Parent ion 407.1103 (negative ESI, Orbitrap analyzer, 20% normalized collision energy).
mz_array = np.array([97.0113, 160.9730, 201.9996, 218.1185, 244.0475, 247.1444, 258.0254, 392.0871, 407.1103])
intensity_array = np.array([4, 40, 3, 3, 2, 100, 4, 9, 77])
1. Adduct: [M-H]-
2. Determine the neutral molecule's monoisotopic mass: 408.1177
3. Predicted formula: C19H24N2O4S2
4. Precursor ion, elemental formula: C19H23N2O4S2-
5. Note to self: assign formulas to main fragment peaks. 392.0871 C18H20N2O4S2-; 258.0254 C10H12NO3S2-; 247.1444 C14H19N2O2-; 160.9730 C5H5O2S2-; 97.0113 C5H5S-
6. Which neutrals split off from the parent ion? CH3 (a methyl radical) to 392.0871
7. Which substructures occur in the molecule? amide, methoxy, sulfonamide, benzene ring, piperidine, thiophene
8. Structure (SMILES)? COc1ccc(NC(=O)C2CCCN(S(=O)(=O)c3ccc(C)s3)C2)cc1C
